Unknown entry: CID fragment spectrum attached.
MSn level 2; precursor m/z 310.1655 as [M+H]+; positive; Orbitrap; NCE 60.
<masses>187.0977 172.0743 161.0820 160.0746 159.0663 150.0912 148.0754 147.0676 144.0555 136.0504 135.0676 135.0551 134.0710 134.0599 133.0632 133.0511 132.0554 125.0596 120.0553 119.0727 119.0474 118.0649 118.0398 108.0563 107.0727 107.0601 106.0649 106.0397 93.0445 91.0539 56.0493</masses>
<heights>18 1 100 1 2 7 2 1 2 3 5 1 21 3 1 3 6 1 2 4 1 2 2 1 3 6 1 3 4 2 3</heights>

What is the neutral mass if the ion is [M+H]+? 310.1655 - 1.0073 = 309.1582 Da.
Tolerance 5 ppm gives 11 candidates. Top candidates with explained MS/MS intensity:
C16H23NO5 +1.9 ppm, 16%
C17H19N5O -2.4 ppm, 97%
C9H21ClFN9 -3.3 ppm, 17%
Given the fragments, C17H19N5O is the most plausible formula (-2.4 ppm; RDBE 11).
Fragment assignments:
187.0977 C10H11N4+, loss of C7H9NO
161.0820 C8H9N4+, loss of C9H11NO
150.0912 C9H12NO+, loss of C8H8N4
134.0599 C8H8NO+, loss of C9H12N4
132.0554 C7H6N3+, loss of C10H14N2O
119.0727 C8H9N+, loss of C9H11N4O
56.0493 C3H6N+, loss of C14H14N4O
Matched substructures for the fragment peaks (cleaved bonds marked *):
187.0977 *CCN(CC*)c1nccn2nccc12
Formula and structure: C17H19N5O; COc1cccc(N2CCN(c3nccn4nccc34)CC2)c1
